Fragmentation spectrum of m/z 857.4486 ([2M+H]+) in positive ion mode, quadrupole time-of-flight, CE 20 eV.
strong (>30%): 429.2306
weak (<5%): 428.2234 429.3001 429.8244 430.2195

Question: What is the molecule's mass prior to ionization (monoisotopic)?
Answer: 428.2212
Question: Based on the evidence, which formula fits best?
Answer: C26H28N4O2
Question: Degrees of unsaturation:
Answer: 15
